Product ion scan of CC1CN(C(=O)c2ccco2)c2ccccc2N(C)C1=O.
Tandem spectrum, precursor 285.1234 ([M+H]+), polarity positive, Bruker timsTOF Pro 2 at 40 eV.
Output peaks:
# High, over 30%
95.0131 [C5H3O2+]	173.1080 [C11H13N2+]	199.0875 [C12H11N2O+]
# Mid, 5 to 30%
81.0337 [C5H5O+]	132.0686 [C8H8N2+]	133.0765 [C8H9N2+]	156.0683 [C10H8N2+]	170.0841 [C11H10N2+]	171.0923 [C11H11N2+]	184.0629 [C11H8N2O+]
# Low, up to 5%
131.0606 [C8H7N2+]	169.0766 [C11H9N2+]
